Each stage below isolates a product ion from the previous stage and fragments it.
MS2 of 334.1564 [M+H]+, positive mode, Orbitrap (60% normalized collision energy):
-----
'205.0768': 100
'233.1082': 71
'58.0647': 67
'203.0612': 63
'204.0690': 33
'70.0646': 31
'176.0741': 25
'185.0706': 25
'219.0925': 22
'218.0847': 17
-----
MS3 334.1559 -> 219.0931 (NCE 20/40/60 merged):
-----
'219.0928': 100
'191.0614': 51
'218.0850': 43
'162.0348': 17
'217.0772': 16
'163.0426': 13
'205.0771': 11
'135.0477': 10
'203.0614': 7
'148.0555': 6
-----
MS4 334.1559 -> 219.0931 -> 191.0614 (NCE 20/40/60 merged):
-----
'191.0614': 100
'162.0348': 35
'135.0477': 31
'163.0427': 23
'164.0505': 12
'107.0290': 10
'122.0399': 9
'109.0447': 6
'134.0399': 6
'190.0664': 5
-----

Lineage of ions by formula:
C17H21FN3O3+ -(C5H9NO2)-> C12H12FN2O+ -(C2H4)-> C10H8FN2O+
- Based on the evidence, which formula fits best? C17H20FN3O3
- Assigned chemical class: Organoheterocyclic compounds > Quinolines and derivatives > Quinoline carboxylic acids
- In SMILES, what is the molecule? CCn1cc(C(=O)O)c(=O)c2cc(F)c(N3CCN(C)CC3)cc21
- Compound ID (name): Pefloxacin
